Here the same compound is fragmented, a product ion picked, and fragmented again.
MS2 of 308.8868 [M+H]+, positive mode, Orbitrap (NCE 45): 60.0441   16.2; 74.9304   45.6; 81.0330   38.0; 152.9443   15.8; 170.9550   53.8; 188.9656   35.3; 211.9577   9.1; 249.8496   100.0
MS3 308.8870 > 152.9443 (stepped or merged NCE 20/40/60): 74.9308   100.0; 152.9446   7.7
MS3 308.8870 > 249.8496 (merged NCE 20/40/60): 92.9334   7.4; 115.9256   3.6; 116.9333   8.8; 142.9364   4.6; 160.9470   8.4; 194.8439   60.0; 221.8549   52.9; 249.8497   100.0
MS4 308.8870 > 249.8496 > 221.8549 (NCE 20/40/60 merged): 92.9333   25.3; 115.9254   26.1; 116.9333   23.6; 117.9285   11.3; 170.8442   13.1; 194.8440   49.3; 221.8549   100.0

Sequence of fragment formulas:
C7H7Br2N2O2+ -(C2H5NO)-> C5H2Br2NO+ -(CO)-> C4H2Br2N+
{"formula": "C7H6Br2N2O2", "class": "Carboxylic acids and derivatives", "smiles": "O=C1NCC(O)n2c1cc(Br)c2Br", "name": "6,7-dibromo-4-hydroxy-1H,2H,3H,4H-pyrrolo[1,2-a]pyrazin-1-one"}
